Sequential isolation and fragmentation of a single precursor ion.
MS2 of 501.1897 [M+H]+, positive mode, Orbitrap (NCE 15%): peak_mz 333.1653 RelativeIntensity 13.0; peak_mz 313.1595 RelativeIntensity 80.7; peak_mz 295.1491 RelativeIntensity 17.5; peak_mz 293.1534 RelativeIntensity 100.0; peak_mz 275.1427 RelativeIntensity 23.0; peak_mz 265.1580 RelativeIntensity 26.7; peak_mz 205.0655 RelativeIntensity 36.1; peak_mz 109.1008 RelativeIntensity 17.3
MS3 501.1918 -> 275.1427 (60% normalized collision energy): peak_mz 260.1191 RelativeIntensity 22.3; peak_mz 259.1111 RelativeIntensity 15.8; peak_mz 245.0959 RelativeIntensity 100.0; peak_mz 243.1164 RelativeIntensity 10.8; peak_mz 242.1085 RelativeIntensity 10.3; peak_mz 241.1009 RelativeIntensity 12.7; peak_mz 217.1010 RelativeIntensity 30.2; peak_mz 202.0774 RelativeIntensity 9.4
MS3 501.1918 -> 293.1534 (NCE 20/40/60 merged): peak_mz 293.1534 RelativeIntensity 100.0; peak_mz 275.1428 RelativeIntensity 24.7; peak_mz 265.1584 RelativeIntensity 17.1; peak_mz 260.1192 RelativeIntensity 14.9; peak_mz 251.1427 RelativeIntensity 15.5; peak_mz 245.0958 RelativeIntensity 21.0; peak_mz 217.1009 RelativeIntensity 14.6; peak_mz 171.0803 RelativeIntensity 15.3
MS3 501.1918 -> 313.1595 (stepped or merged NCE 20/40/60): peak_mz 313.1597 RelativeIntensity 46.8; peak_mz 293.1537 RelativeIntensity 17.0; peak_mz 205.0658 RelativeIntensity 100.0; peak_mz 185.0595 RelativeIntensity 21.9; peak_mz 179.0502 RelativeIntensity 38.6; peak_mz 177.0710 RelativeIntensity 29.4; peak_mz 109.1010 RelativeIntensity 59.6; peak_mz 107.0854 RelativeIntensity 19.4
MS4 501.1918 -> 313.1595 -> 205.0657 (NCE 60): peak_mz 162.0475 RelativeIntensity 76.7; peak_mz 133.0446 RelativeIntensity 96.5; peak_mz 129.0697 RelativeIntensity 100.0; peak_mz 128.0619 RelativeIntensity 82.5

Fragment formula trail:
C25H32F3O5S+ -(C5H10F2O3S)-> C20H22FO2+ -(C8H12)-> C12H10FO2+
Formula: C25H31F3O5S
Name: Fluticasone propionate
Smiles: O=C(CC)OC1(C(=O)SCF)C(C)CC2C3CC(F)C4=CC(=O)C=CC4(C)C3(F)C(O)CC21C
